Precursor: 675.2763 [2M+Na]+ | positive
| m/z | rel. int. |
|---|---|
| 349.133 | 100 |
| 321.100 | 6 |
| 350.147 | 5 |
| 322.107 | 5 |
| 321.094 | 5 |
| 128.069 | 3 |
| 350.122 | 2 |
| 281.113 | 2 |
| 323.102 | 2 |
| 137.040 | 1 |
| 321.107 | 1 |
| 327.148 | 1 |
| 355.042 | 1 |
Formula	C19H19FN2O2
Smiles	Cc1cccc(C2(C(=O)Nc3ccc(F)c(C(N)=O)c3)CCC2)c1
Instrument	Bruker timsTOF Pro 2
Collision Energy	60 eV
Ccs	257.0
